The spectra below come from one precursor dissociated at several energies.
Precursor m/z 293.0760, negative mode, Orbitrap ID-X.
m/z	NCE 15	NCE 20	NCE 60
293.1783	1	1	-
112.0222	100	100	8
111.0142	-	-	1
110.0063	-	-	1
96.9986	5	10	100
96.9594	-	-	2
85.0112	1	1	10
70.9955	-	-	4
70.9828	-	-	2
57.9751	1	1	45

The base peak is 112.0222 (C5H6NS-) when the collision energy is low and 96.9986 (C4H3NS-) when it is high.
adduct: [M-H]-
fragments: 112.0222 C5H6NS-, 96.9986 C4H3NS-
formula: C14H15FN2O2S
smiles: c1nc(C)sc1CN(C)C(C(=O)O)c1ccccc1F
